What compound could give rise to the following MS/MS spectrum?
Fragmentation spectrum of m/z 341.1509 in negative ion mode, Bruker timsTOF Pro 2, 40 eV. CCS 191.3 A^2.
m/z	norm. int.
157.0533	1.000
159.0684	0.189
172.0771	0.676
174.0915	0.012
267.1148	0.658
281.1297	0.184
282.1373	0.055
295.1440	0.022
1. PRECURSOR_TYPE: [M-H]-
2. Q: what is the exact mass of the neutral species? 342.1580
3. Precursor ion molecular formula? C19H21N2O4-
4. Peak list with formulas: 282.1373 C17H18N2O2-, 281.1297 C17H17N2O2-, 267.1148 C16H15N2O2-, 172.0771 C11H10NO-, 157.0533 C10H7NO-
5. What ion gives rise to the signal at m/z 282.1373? C17H18N2O2-
6. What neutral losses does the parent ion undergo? C3H6O2 (C3H6O2 (methyl acetate or propionic acid)) to 267.1148
7. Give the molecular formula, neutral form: C19H22N2O4
8. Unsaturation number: 10
9. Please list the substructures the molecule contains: carboxylic acid; amide; methoxy; benzene ring; pyridine
10. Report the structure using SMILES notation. COc1ccc2nc(C)c(C(=O)NC3(C(=O)O)CCCCC3)cc2c1
